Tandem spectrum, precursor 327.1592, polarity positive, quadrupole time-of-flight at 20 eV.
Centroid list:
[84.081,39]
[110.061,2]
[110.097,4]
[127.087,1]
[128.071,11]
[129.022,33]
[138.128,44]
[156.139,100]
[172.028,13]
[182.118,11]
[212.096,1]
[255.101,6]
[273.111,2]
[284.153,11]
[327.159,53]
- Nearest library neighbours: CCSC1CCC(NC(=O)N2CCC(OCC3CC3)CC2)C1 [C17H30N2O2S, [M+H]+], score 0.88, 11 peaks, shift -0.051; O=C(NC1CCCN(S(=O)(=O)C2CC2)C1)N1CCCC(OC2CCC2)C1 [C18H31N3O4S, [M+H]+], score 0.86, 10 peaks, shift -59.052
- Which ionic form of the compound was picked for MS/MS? [M+H]+
- Neutral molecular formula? C15H23ClN4O2
- Structure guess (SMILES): Cn1cc(Cl)c(CNC(=O)N2CCC(OC3CCC3)CC2)n1
- Name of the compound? N-[(4-chloro-1-methyl-1H-pyrazol-3-yl)methyl]-4-cyclobutoxypiperidine-1-carboxamide
